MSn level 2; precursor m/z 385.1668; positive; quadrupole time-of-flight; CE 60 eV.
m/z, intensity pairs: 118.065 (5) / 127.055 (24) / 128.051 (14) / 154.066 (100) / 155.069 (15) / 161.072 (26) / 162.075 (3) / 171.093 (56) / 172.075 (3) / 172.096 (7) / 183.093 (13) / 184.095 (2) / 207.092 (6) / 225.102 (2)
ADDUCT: [M+H]+
FORMULA: C23H20N4O2
NAME: 3-(8-methyl-4-oxo-3,4-dihydroquinazolin-3-yl)-N-(5-phenylpyridin-2-yl)propanamide
SMILES: Cc1cccc2c(=O)n(CCC(=O)Nc3ccc(-c4ccccc4)cn3)cnc12
